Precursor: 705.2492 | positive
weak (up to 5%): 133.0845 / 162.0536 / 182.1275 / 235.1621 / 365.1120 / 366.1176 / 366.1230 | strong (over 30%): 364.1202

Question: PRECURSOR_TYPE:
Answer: [2M+Na]+
Question: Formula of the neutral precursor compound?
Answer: C17H19N5OS
Question: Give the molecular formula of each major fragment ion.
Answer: 364.1202 C17H19N5NaOS+
Question: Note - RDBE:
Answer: 11
Question: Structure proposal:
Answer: Cc1cc(C)c2c(C)c(C(=O)NCCNc3cnccn3)sc2n1
Question: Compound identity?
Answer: 3,4,6-trimethyl-N-{2-[(pyrazin-2-yl)amino]ethyl}thieno[2,3-b]pyridine-2-carboxamide
Question: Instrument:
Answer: Bruker timsTOF Pro 2
Question: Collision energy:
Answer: stepped 20/40/60 eV
Question: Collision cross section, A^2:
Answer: 252.6
